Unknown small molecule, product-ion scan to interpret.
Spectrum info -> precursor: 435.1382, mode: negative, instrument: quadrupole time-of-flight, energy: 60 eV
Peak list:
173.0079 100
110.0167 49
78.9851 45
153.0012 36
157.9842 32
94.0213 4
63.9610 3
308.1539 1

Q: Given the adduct [M+HCOO]-, what is the neutral mass? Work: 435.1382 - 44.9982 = 390.1400 Da.
Accurate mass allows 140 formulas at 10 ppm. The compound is C20H23FN2O3S (-3.4 ppm, 10 rings plus double bonds).
Fragment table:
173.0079 C7H6FO2S-, loss of C14H18N2O3
157.9842 C6H3FO2S-, loss of C15H21N2O3
153.0012 C7H5O2S-, loss of C14H19FN2O3
78.9851 CH3O2S-, loss of C20H21FN2O3
63.9610 O2S-, loss of C21H24FN2O3
Final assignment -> N-(1-benzylpiperidin-4-yl)-2-fluoro-5-methanesulfonylbenzamide, C20H23FN2O3S, Fc1ccc(S(C)(=O)=O)cc1C(=O)NC1CCN(Cc2ccccc2)CC1
